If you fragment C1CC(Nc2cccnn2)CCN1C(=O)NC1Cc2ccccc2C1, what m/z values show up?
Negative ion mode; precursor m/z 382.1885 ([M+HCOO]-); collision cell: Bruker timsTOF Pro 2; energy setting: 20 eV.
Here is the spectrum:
177.1147	100
178.1108	6
336.1817	44
337.1948	3
Ion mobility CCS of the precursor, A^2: 197.3
